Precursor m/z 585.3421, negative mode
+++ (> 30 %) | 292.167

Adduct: [2M-H]-
Formula: C15H23N3O3
Precursor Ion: C30H45N6O6-
Fragments: 292.167 C15H22N3O3-
Instrument: Bruker timsTOF Pro 2
Collision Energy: 20 eV
Ccs: 248.3
